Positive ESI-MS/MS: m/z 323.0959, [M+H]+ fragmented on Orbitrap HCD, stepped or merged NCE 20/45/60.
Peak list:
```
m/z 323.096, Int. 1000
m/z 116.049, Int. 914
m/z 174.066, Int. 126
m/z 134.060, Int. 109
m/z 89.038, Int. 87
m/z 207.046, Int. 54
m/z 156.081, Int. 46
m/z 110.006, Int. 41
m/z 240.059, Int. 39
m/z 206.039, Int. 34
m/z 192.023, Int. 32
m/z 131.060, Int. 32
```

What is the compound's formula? C17H14N4OS. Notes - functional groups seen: nitrile; benzene ring; thiophene. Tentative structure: N#Cc1ccccc1Cn1nc(-c2cccs2)n(C2CC2)c1=O.
